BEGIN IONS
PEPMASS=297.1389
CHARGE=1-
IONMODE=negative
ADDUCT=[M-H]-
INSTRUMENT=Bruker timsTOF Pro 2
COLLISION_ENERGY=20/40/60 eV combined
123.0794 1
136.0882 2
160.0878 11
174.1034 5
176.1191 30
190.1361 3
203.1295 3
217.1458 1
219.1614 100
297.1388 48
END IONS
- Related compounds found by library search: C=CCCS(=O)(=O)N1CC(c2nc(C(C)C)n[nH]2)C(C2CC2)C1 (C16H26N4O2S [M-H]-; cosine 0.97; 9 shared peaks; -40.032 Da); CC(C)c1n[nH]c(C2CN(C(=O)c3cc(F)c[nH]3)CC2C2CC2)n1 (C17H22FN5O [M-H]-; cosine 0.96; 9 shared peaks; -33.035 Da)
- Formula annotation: C13H22N4O2S
- Determine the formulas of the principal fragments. 219.1614 C12H19N4-; 176.1191 C10H14N3-; 174.1034 C10H12N3-; 160.0878 C9H10N3-
- Which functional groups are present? sulfonamide, pyrrolidine
- What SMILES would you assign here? CC(C)c1n[nH]c(C2CN(S(C)(=O)=O)CC2C2CC2)n1
